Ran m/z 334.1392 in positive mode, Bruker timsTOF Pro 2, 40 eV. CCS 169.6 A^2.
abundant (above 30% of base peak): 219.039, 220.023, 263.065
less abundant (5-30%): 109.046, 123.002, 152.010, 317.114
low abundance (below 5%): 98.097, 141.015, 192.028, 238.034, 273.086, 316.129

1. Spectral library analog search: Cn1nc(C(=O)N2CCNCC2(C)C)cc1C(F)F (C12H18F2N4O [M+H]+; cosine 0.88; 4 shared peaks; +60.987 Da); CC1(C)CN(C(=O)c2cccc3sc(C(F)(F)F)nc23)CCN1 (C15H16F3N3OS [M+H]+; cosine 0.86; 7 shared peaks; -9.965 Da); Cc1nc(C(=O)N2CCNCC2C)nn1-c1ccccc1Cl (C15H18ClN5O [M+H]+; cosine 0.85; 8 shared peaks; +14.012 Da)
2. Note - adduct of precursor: [M+H]+
3. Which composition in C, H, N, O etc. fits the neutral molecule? C17H20FN3OS
4. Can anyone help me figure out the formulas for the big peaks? 317.114 C17H18FN2OS+; 316.129 C17H19FN3S+; 263.065 C13H12FN2OS+; 238.034 C14H8NOS+; 220.023 C11H7FNOS+; 219.039 C11H8FN2S+; 109.046 C7H6F+
5. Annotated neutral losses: H3N (ammonia) to 317.114, H2O (water) to 316.129
6. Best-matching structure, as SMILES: CC1(C)CN(C(=O)c2csc(Cc3cccc(F)c3)n2)CCN1
